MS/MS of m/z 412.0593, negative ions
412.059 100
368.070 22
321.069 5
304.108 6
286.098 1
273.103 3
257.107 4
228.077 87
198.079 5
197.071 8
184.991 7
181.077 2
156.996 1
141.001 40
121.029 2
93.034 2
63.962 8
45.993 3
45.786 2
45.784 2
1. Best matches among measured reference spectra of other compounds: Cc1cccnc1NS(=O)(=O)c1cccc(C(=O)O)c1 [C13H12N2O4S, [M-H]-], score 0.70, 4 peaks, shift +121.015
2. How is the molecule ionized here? [M-H]-
3. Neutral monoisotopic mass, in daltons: 413.0682
4. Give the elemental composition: C19H15N3O6S
5. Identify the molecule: Alofanib
6. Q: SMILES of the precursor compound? Cc1cc([N+](=O)[O-])c(NS(=O)(=O)c2cccc(C(=O)O)c2)cc1-c1cccnc1
7. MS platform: Orbitrap ID-X
8. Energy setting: stepped or merged NCE 20/30/60
